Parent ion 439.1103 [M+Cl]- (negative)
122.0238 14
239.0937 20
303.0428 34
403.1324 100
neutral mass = 404.1406
formula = C20H24N2O5S
fragments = 403.1324 C20H23N2O5S-
neutral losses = ClH (hydrogen chloride) to 403.1324
smiles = CCOc1cccc(C(=O)Nc2ccc(S(=O)(=O)NCC3CCCO3)cc2)c1
instrument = Orbitrap ID-X
collision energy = stepped or merged NCE 15/20/60
